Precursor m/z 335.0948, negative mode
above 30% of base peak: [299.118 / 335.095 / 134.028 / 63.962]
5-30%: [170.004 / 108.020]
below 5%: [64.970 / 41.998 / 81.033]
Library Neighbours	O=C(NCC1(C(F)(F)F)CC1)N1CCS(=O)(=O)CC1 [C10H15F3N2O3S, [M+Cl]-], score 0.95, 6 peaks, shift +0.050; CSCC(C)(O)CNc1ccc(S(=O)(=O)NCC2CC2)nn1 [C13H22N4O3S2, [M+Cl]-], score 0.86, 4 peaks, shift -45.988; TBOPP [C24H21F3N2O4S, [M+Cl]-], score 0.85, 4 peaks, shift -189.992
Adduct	[M+Cl]-
Neutral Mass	300.1256
Formula	C12H20N4O3S
Smiles	CC(C)(C)n1cc(NC(=O)N2CCS(=O)(=O)CC2)cn1
Instrument	Orbitrap ID-X
Collision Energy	NCE 15/20/60 merged
